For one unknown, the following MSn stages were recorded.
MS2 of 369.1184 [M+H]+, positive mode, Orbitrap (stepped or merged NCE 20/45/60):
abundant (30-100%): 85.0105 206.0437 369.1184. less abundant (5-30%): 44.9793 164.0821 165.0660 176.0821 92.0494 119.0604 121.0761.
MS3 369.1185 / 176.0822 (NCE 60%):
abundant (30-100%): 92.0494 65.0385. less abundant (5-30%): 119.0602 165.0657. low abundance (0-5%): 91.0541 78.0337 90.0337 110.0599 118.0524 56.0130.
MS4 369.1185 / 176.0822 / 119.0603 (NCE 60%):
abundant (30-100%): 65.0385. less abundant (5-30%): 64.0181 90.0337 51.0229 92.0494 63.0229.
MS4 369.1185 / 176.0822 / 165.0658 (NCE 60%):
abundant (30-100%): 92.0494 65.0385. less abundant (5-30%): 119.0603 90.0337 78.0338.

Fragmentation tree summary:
C19H18FN4OS+, minus C10H8FNS gives C9H10N3O+, minus C2H3NO gives C7H7N2+
formula	C19H17FN4OS
smiles	O=C(NCCc1csc(-c2ccc(F)cc2)n1)c1cc2c(nn1)CCC2
